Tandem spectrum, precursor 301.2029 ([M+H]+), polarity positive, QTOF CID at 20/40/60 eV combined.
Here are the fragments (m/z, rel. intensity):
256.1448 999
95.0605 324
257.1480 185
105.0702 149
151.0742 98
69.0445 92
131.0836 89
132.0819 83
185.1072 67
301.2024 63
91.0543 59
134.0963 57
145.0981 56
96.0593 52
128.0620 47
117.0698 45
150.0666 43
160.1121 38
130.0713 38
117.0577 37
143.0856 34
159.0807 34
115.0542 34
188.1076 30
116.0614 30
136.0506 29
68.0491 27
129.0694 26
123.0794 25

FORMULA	C17H24N4O
SMILES	CN(C)C(CNC(=O)C(C)n1ccnc1)c1ccc(C)cc1
NAME	N-[2-(dimethylamino)-2-(4-methylphenyl)ethyl]-2-(1H-imidazol-1-yl)propanamide
